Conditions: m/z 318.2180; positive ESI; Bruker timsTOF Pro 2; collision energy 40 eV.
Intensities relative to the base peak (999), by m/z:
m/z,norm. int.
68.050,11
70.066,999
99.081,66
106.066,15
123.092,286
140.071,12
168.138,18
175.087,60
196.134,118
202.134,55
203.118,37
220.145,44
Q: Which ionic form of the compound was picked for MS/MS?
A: [M+H]+
Q: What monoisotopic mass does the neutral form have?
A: 317.2103
Q: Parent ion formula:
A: C18H28N3O2+
Q: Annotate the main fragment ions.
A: 220.145 C12H18N3O+, 203.118 C12H15N2O+, 202.134 C12H16N3+, 196.134 C11H18NO2+, 175.087 C10H11N2O+, 123.092 C7H11N2+, 99.081 C6H11O+, 70.066 C4H8N+
Q: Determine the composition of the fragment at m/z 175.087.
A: C10H11N2O+
Q: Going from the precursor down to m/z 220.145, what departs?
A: C6H10O
Q: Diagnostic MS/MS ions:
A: 70.066 = pyrrolinium (proline/pyrrolidine immonium)
Q: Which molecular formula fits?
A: C18H27N3O2
Q: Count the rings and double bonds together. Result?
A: 7
Q: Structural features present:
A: amide, pyridine, pyrrolidine
Q: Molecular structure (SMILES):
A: CCc1cccnc1NC(=O)C1CCCN1C(=O)CC(C)(C)C
